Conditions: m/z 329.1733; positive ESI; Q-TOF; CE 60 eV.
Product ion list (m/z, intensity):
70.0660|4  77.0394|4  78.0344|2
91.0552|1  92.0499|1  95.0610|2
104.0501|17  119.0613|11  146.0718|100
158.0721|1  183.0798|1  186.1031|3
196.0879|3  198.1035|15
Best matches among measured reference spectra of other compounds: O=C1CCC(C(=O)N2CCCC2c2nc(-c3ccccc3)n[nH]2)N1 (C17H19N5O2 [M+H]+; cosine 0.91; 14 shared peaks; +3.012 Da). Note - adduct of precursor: [M+H]+. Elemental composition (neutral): C16H20N6O2. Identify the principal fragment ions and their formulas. 198.1035 C12H12N3+; 146.0718 C8H8N3+; 104.0501 C7H6N+. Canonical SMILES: CC(NC(N)=O)C(=O)N1CCCC1c1nc(-c2ccccc2)n[nH]1. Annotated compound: {1-oxo-1-[2-(3-phenyl-1H-1,2,4-triazol-5-yl)pyrrolidin-1-yl]propan-2-yl}urea.
